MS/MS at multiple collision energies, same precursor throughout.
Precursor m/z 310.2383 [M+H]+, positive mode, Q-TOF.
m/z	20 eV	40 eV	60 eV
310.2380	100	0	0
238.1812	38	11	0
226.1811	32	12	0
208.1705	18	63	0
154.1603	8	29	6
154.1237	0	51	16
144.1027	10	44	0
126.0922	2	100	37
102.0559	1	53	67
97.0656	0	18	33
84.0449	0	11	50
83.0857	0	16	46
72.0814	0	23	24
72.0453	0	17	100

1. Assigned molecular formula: C18H31NO3
2. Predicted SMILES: O=C(CCOC1CCOCC1)N(CC1CC1)C1CCCCC1
